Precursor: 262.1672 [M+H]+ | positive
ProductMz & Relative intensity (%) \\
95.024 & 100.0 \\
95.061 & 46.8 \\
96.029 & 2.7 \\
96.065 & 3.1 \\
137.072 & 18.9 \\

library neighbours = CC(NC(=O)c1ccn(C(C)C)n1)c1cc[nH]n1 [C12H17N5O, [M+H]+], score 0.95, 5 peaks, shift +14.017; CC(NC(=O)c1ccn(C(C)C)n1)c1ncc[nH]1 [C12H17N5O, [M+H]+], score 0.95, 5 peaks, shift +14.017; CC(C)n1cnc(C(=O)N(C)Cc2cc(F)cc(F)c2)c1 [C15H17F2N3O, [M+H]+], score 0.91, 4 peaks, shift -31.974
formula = C13H19N5O
groups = amide, imidazole, pyrazole
smiles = CC(C)n1cc(C(=O)N(C)Cc2nccn2C)cn1
name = N-methyl-N-[(1-methyl-1H-imidazol-2-yl)methyl]-1-(propan-2-yl)-1H-pyrazole-4-carboxamide
instrument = Bruker timsTOF Pro 2
collision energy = 40 eV
ccs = 164.9
